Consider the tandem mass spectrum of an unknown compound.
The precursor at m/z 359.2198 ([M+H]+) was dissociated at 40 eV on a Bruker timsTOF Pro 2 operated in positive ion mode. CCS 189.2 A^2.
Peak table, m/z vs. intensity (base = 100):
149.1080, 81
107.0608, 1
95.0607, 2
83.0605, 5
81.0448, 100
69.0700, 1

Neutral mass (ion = [M+H]+): 359.2198 - 1.0073 = 358.2125 Da.
Accurate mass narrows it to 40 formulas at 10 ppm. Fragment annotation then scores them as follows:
C18H26N6O2 +2.2 ppm, 100%
C13H27ClN10 +4.6 ppm, 100%
C17H30N2O6 +6.0 ppm, 100%
C23H26N4 -9.0 ppm, 100%
Coverage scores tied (C18H26N6O2, C23H26N4); formula set to C18H26N6O2 (+2.2 ppm, RDBE 9).
The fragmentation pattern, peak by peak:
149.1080 C9H13N2+, loss of C9H14N4O2
83.0605 C4H7N2+, loss of C14H20N4O2
81.0448 C4H5N2+, loss of C14H22N4O2
Cleavage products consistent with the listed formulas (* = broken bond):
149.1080 *Cc1ccn(C2CCCC2)n1
83.0605 *Cc1ccn(*)n1
81.0448 *Cc1ccn(*)n1
The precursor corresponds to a C18H26N6O2 species with structure N(C(C)=O)C1(c2nc(C)no2)CCN(Cc2ccn(C3CCCC3)n2)C1.
